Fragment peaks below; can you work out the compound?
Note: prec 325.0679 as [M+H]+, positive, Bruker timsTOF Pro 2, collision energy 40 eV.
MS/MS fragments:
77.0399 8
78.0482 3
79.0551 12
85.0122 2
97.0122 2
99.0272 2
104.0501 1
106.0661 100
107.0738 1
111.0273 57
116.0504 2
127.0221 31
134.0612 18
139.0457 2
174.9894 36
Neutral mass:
324.0602
Looking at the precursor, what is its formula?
C14H17N2O3S2+
Major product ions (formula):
174.9894 C6H7O2S2+, 134.0612 C8H8NO+, 111.0273 C6H7S+, 106.0661 C7H8N+, 79.0551 C6H7+, 77.0399 C6H5+
Which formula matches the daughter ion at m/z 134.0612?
C8H8NO+
Anyone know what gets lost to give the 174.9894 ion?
C8H10N2O
Class-specific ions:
77.0399 = phenyl
Determine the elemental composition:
C14H16N2O3S2
Double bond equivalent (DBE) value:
8
Contained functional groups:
amide; sulfonamide; benzene ring; thiophene
2D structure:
Cc1cc(S(=O)(=O)NC(C(N)=O)c2ccccc2)c(C)s1
